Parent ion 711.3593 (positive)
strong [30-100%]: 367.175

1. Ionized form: [2M+Na]+
2. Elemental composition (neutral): C18H24N4O3
3. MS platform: Bruker timsTOF Pro 2
4. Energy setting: stepped 20/40/60 eV
5. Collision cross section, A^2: 266.2
